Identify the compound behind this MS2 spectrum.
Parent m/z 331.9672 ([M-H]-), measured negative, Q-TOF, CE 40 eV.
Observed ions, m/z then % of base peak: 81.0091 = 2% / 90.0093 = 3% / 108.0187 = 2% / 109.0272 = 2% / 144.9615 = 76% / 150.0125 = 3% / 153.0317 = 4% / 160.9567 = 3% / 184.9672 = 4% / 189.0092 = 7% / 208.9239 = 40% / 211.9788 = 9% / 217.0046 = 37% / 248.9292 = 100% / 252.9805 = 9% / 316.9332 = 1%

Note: [M-H]- assumed; M = 331.9672 + 1.0073 = 332.9745 Da.
Within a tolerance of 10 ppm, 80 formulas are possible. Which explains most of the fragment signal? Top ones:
C11H9Cl2N3O3S +0.9 ppm, 100%
C10H9ClN3O4PS +1.5 ppm, 100%
C7H10ClFN3O5PS -2.0 ppm, 100%
C9H11Cl2FNO5P +2.7 ppm, 98%
C9H8ClN5O3S2 -3.7 ppm, 100%
Both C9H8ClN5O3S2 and C11H9Cl2N3O3S rationalize the MS/MS pattern to the same extent, and the correct formula is C11H9Cl2N3O3S (+0.9 ppm, RDBE 8).
Interpretation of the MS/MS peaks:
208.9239 C6H3Cl2O2S-, loss of C5H5N3O
144.9615 C6H3Cl2-, loss of C5H5N3O3S
Substructures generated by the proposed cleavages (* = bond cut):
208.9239 *S(=O)(=O)c1cccc(Cl)c1Cl
144.9615 *c1cccc(Cl)c1Cl
Conclusion: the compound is COc1cnc(NS(=O)(=O)c2cccc(Cl)c2Cl)nc1, formula C11H9Cl2N3O3S.
Positional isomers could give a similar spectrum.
